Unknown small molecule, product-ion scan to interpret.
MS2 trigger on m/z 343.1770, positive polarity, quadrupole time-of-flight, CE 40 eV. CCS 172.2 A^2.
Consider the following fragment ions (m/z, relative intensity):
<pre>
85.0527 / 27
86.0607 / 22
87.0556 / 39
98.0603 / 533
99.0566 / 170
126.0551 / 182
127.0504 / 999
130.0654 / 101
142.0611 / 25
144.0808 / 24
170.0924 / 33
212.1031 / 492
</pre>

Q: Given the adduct [M+H]+, what is the neutral mass? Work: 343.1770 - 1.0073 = 342.1697 Da.
Formula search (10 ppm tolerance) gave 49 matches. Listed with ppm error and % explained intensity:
C11H22N10OS -0.4 ppm, 100%
C18H22N4O3 +1.6 ppm, 100%
C15H23FN4O4 -1.8 ppm, 100%
Candidate C18H22N4O3 preferred (+1.6 ppm, RDBE 10); candidates such as C11H22N10OS achieve the same coverage only with more heteroatom kinds.
Main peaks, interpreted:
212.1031 C9H14N3O3+, loss of C9H9N
127.0504 C5H7N2O2+, loss of C13H16N2O
126.0551 C6H8NO2+, loss of C12H15N3O
99.0566 C4H7N2O+, loss of C14H16N2O2
98.0603 C5H8NO+, loss of C13H15N3O2
Substructures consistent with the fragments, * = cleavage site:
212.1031 *C1COCCN1CC(=O)N1CCNC1=O
127.0504 *CC(=O)N1CCNC1=O
126.0551 *C(=O)CN1CCOCC1*
Result: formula C18H22N4O3, SMILES O=C(CN1CCOCC1Cc1c[nH]c2ccccc12)N1CCNC1=O
